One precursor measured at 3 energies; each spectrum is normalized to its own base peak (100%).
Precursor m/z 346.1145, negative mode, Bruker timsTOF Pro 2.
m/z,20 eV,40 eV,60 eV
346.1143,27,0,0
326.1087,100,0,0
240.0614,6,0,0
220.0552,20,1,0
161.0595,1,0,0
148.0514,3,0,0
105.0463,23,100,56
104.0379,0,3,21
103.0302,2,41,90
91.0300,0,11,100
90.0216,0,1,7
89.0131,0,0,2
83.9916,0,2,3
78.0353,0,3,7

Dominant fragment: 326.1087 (C16H16N5OS-) at low energy, 91.0300 (C5H3N2-) at high energy.
PRECURSOR_TYPE: [M-H]-. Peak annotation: 326.1087 C16H16N5OS-; 220.0552 C10H10N3OS-; 105.0463 C6H5N2-; 103.0302 C6H3N2-; 91.0300 C5H3N2-. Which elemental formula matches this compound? C16H18FN5OS. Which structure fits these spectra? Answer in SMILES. Cn1cc(C#N)cc1C(=O)NCC1CC(F)CN1Cc1nccs1.
